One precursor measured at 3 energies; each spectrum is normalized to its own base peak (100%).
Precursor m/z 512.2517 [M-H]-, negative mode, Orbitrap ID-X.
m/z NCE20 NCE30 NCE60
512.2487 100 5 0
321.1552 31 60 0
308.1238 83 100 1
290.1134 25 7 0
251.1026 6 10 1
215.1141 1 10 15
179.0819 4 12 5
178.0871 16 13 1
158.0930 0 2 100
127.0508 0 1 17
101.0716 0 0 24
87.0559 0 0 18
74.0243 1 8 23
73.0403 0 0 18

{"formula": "C26H35N5O6", "class": "Amino acids, peptides, and analogues", "smiles": "CC(NC(=O)C(N)Cc1ccc(O)cc1)C(=O)NCC(=O)N(C)C(Cc1ccccc1)C(=O)NCCO", "name": "DAMGO"}
